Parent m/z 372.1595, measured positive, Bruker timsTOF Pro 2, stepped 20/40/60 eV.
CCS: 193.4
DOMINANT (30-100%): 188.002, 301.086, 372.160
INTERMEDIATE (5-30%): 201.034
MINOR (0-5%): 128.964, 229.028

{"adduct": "[M+H]+", "formula": "C16H25N3O5S", "smiles": "COC1CC(CN2CCCC2)N(C(=O)c2cc(S(N)(=O)=O)oc2C)C1"}
